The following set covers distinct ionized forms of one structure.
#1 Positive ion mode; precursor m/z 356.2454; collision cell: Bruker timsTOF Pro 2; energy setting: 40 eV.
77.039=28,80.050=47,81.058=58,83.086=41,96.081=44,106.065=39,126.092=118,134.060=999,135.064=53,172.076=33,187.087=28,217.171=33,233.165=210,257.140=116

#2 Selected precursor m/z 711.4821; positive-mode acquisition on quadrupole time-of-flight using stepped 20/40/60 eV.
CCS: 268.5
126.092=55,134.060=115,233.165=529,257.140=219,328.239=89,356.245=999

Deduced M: 355.2381 from 356.2454 as [M+H]+; 355.2374 from 711.4821 as [2M+H]+.
Formula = C20H29N5O
Fragments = from the [2M+H]+ precursor, 356.245 C20H30N5O+, 257.140 C14H17N4O+, 233.165 C14H21N2O+, 134.060 C8H8NO+, 126.092 C7H12NO+
Smiles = Cc1cc(C(=O)N2CCC(C)CC2)ccc1NCc1cn(C(C)C)nn1
Name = 2-methyl-4-(4-methylpiperidine-1-carbonyl)-N-{[1-(propan-2-yl)-1H-1,2,3-triazol-4-yl]methyl}aniline
